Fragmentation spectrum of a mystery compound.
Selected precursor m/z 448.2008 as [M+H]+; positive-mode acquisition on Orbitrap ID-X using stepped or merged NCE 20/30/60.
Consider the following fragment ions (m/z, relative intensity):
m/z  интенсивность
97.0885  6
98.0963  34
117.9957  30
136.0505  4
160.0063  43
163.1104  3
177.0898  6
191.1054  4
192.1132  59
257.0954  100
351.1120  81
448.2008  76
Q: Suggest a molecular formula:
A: C21H29N5O4S
Q: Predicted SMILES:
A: Cc1noc(C)c1S(=O)(=O)N1CCC(COc2ccc3nc(C(C)(C)C)cn3n2)CC1
